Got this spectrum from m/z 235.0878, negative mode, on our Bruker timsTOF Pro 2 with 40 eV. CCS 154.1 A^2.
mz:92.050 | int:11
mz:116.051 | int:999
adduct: [M-H]-
candidate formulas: C15H12N2O (+0.5 ppm), C12H13FN2O2 (-4.4 ppm), C10H12F4N2 (+6.0 ppm), C14H17ClO (-7.3 ppm); 11 CHNOPSFCl formulas within 10 ppm
formula: C15H12N2O
precursor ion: C15H11N2O-
fragments: 116.051 C8H6N-
class: Benzene and substituted derivatives
groups: amide, benzene ring, indole
name: N-Phenyl-1H-indole-2-carboxamide
smiles: O=C(Nc1ccccc1)c1cc2ccccc2[nH]1
